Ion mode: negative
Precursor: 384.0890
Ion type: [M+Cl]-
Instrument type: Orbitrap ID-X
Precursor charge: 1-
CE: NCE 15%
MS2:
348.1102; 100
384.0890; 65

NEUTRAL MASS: 349.1193
CANDIDATE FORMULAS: C8H22ClFN7O3P (+0.5 ppm), C17H20ClN3O3 (+0.8 ppm), C11H21ClN7O2P (+3.8 ppm); 35 CHNOPSFCl formulas within 5 ppm
FORMULA: C17H20ClN3O3
RDBE: 9
SMILES: O=C(COc1ccc(Cl)cc1)Nc1cnn(CC2CCOCC2)c1
